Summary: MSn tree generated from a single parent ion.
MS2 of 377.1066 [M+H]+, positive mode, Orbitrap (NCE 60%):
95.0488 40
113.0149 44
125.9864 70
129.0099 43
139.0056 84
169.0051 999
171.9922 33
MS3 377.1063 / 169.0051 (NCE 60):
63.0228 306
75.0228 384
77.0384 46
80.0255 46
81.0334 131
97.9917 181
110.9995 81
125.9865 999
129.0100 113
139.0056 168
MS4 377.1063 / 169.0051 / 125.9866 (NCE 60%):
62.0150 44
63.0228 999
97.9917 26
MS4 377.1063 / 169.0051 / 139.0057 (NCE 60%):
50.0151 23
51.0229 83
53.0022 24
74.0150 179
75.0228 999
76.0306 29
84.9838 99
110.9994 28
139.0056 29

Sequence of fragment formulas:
C19H19ClFN2O3+, minus C11H13FN2O gives C8H6ClO2+, minus C2H3O gives C6H3ClO+
What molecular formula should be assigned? C19H18ClFN2O3
Resolved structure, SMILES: c1cc(N2CC(CNC(=O)c3cc(Cl)ccc3OC)CC2=O)ccc1F
